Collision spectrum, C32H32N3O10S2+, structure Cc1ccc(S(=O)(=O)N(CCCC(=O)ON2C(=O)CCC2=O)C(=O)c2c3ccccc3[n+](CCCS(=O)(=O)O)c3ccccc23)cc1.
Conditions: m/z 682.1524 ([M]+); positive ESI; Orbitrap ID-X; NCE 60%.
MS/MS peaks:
208.0757 (999, C14H10NO+), 205.0759 (956), 245.1073 (346), 180.0807 (331, C13H10N+), 123.0109 (266, C3H7O3S+), 327.0797 (246, C17H15N2O3S+), 231.0917 (233), 206.0600 (155, C14H8NO+), 218.0843 (146), 196.0756 (124), 301.0768 (114), 244.0997 (103), 91.0540 (101, C7H7+), 109.0646 (89), 243.0918 (81), 59.0490 (72, C3H7O+), 221.0709 (63), 224.0707 (59), 179.0729 (52), 263.1178 (48)
